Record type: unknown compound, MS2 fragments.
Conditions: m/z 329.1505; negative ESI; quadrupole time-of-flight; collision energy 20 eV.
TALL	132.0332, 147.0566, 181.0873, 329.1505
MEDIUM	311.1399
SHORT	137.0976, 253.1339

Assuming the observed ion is [M-H]-, M is 329.1505 + 1.0073 = 330.1578 Da.
Of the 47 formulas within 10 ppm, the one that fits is C18H22N2O4 (-0.5 ppm, RDBE 9).
Assigned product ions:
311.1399 C18H19N2O3-, loss of water (H2O)
181.0873 C10H13O3-, loss of C8H8N2O
147.0566 C8H7N2O-, loss of C10H14O3
132.0332 C7H4N2O-, loss of C11H17O3
Answer: C18H22N2O4, COc1ccc(C#N)cc1NC(=O)CC1(C(=O)O)CCCCCC1
